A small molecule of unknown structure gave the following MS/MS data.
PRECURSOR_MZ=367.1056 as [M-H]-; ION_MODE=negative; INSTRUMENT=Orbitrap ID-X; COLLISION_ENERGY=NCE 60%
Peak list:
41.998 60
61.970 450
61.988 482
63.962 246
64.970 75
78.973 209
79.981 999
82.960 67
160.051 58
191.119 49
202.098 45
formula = C13H19F3N4O3S
smiles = C1CCC(CS(N)(=O)=O)CN1C(=O)c1cn(CC(F)(F)F)nc1C
